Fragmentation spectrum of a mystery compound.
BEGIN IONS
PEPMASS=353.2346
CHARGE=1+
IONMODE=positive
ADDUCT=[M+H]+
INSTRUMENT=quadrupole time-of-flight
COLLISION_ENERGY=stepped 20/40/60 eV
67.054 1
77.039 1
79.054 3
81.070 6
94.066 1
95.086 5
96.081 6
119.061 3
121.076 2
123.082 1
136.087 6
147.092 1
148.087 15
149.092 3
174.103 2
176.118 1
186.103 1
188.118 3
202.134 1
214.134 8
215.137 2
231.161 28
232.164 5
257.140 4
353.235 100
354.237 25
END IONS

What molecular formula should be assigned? C21H28N4O. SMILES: O=C(CC1CCC2CC12)N1CC2CC(C1)N(c1ccnc(C3CC3)n1)C2.
